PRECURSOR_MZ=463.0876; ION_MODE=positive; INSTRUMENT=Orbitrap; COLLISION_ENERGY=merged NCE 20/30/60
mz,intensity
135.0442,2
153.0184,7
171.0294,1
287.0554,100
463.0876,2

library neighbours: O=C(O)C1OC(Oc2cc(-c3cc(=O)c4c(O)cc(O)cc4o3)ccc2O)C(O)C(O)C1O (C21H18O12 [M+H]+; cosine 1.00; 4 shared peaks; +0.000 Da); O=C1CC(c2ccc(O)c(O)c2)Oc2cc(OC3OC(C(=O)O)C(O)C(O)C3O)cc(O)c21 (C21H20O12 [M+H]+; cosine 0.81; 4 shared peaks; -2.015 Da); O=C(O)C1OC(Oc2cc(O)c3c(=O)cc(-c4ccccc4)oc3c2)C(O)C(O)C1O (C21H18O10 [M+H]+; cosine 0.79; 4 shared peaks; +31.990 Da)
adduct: [M+H]+
neutral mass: 462.0798
formula: C21H18O12
np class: Shikimates and Phenylpropanoids; Flavonoids
name: Luteolin-7-glucuronide
smiles: c12c(O)cc(OC3OC(C(=O)O)C(O)C(O)C3O)cc1oc(-c1ccc(O)c(O)c1)cc2=O
reported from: Cynara cardunculus, Sonchus arvensis, Tanacetum parthenium, Origanum vulgare and 72 more
